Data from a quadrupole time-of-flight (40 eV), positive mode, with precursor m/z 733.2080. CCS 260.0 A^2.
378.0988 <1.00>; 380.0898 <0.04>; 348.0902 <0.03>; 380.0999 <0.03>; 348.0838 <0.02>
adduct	[2M+Na]+
formula	C16H21NO6S
fragments	378.0988 C16H21NNaO6S+
